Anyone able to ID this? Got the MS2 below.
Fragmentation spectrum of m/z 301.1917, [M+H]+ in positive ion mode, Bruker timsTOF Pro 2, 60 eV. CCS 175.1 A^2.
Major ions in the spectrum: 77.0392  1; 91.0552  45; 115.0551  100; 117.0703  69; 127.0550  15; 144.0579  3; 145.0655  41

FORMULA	C18H24N2O2
SMILES	CC(=O)NC1CCC(NC(C)c2cc3ccccc3o2)CC1
NAME	N-(4-{[(1S)-1-(1-benzofuran-2-yl)ethyl]amino}cyclohexyl)acetamide
